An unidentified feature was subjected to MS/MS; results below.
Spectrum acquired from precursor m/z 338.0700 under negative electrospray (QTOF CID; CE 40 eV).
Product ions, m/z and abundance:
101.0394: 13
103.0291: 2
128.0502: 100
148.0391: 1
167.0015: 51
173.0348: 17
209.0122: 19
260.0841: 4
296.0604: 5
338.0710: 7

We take [M-H]-, so the intact neutral weighs 338.0700 + 1.0073 = 339.0773 Da.
Of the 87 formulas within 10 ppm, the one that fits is C18H14ClN3O2 (-0.5 ppm, RDBE 13).
Working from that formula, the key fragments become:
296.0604 C16H11ClN3O-, loss of ketene (C2H2O)
209.0122 C9H6ClN2O2-, loss of C9H7N
173.0348 C9H5N2O2-, loss of C9H8ClN
167.0015 C7H4ClN2O-, loss of C11H9NO
128.0502 C9H6N-, loss of C9H7ClN2O2
Assign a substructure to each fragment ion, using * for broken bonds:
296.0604 *Nc1cc(NC(=O)c2cncc3ccccc23)ccc1Cl
209.0122 *C(=O)Nc1ccc(Cl)c(NC(C)=O)c1
173.0348 *C(=O)Nc1ccc(*)c(NC(C)=O)c1
128.0502 *c1cncc2ccccc12
Top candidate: N-(4-chloro-3-acetamidophenyl)isoquinoline-4-carboxamide, C18H14ClN3O2, SMILES CC(=O)Nc1cc(NC(=O)c2cncc3ccccc23)ccc1Cl
